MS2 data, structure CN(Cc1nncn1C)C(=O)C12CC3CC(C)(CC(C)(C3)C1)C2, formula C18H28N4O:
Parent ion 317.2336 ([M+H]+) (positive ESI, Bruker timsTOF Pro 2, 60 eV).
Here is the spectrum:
77.0395 4
79.0551 7
81.0707 6
84.0565 8
91.0550 30
93.0706 14
95.0863 7
105.0706 11
107.0861 100
121.1018 10
135.1172 4
163.1488 27
CCS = 183.4
